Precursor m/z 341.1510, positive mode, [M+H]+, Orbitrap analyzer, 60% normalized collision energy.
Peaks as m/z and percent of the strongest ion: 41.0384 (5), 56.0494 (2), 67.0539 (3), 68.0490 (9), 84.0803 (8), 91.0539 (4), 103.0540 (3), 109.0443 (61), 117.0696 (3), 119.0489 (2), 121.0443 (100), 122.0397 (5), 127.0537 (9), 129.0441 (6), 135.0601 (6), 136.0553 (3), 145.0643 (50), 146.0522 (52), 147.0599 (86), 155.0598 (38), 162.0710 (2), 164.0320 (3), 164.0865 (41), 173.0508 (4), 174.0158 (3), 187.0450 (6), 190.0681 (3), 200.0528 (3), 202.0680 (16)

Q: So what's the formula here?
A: C17H17FN6O
Q: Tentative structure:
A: Cn1cc(-c2cn(C(C(=O)NC3CC3)c3ccc(F)cc3)nn2)cn1
